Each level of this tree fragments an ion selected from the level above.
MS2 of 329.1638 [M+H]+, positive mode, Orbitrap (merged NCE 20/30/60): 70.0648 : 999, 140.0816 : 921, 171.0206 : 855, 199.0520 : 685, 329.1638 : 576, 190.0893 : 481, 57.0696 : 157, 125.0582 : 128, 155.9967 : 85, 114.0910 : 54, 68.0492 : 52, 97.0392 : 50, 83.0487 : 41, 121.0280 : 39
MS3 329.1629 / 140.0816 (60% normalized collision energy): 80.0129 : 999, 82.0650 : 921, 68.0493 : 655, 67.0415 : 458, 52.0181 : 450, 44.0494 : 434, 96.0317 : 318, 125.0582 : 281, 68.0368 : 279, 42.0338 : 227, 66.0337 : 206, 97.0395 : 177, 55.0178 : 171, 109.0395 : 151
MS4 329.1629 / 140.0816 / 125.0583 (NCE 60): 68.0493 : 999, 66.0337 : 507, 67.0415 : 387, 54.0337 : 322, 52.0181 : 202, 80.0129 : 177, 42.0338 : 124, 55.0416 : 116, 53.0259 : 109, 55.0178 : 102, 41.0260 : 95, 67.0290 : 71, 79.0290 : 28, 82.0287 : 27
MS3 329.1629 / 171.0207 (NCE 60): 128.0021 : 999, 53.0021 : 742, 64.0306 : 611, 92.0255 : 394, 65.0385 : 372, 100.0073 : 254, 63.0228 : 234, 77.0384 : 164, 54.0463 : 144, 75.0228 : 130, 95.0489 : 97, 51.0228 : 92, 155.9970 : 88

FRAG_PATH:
C14H25N4O3S+, minus C8H15NO2S gives C6H10N3O+, minus CH3 gives C5H7N3O+
1. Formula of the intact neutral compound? C14H24N4O3S
2. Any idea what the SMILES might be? CCCCS(=O)(=O)N1CCC(Oc2ccc(N(C)C)nn2)C1
